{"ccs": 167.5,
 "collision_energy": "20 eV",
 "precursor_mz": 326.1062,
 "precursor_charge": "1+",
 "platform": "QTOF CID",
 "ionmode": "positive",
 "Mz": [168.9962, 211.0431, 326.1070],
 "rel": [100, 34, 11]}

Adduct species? [M+H]+
Which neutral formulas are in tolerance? C15H19NO5S (+1.6 ppm), C8H14ClF2N9O (+3.5 ppm), C12H17F2NO7 (+5.0 ppm), C10H19F4NO4S (+5.6 ppm); 58 CHNOPSFCl formulas within 10 ppm
Molecular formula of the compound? C15H19NO5S
Best-matching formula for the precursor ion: C15H20NO5S+
Functional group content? carboxylic acid, amide, sulfone, benzene ring, pyrrolidine
Annotation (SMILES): CC(C)S(=O)(=O)c1ccccc1C(=O)N1CCC(C(=O)O)C1
